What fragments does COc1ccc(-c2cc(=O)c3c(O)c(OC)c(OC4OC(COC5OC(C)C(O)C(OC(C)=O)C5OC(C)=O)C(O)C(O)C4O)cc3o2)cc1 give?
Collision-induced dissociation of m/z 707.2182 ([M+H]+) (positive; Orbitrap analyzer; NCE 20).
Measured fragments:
strong (>30%): 171.065 315.087
weak (<5%): 85.028 111.044 231.087 477.139
